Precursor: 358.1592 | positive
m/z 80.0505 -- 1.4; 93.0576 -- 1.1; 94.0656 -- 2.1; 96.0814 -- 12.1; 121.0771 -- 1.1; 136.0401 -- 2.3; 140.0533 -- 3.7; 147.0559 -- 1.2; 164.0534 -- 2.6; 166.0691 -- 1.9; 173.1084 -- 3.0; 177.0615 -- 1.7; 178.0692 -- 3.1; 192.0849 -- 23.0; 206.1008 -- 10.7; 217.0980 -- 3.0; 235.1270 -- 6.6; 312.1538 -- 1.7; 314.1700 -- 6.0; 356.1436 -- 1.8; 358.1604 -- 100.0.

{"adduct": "[M+H]+", "candidate_formulas": "C14H18F3N7O (-1.6 ppm), C10H24ClN7O5 (-2.3 ppm), C19H23N3O2S (+2.3 ppm), C16H27ClF3NS (+4.0 ppm), C12H26ClFN5O2P (+6.3 ppm); 66 CHNOPSFCl formulas within 10 ppm", "formula": "C19H23N3O2S", "fragments": "314.1700 C18H24N3S+; 235.1270 C13H19N2S+; 206.1008 C12H16NS+; 192.0849 C11H14NS+; 96.0814 C6H10N+", "rdbe": "10", "name": "2-{[4-(4,5,6,7-tetrahydro-1,3-benzothiazol-2-yl)piperidin-1-yl]methyl}pyridine-3-carboxylic acid", "smiles": "O=C(O)c1cccnc1CN1CCC(c2nc3c(s2)CCCC3)CC1", "instrument": "Bruker timsTOF Pro 2", "collision_energy": "stepped 20/40/60 eV", "ccs": "183.3"}
